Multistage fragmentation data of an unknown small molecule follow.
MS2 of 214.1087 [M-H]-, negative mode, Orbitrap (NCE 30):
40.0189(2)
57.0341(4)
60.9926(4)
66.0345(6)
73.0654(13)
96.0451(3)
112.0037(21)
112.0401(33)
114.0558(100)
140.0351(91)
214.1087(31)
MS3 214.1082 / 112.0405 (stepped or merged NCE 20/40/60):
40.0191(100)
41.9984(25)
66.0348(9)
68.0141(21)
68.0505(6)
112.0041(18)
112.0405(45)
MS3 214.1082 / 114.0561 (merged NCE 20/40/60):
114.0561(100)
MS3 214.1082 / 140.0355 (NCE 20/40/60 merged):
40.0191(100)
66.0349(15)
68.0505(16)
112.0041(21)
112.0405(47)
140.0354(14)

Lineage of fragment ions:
C10H16NO4-, minus C5H10O2 gives C5H6NO2-
C10H16NO4-, minus C5H8O2 gives C5H8NO2-
C10H16NO4-, minus C4H10O gives C6H6NO3-
Formula: C10H17NO4
Class: Organic acids and derivatives > Carboxylic acids and derivatives > Amino acids, peptides, and analogues
Smiles: CC(C)(C)OC(=O)N1CCCC1C(=O)O
Name: N-Boc-D-proline
